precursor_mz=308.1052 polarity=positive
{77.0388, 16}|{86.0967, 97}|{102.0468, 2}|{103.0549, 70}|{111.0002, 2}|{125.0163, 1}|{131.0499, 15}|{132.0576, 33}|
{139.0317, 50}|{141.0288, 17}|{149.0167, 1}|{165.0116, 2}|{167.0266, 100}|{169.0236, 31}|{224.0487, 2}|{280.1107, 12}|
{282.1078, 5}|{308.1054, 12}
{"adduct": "[M+H-NH3]+", "formula": "C16H21ClN2O3", "fragments": "280.1107 C15H19ClNO2+; 167.0266 C9H8ClO+; 139.0317 C8H8Cl+; 131.0499 C9H7O+; 103.0549 C8H7+; 86.0967 C5H12N+; 77.0388 C6H5+", "smiles": "CCCCN(CC(N)=O)C(=O)C1CCOc2ccc(Cl)cc21", "instrument": "Bruker timsTOF Pro 2", "collision_energy": "stepped 20/40/60 eV", "ccs": "168.1"}
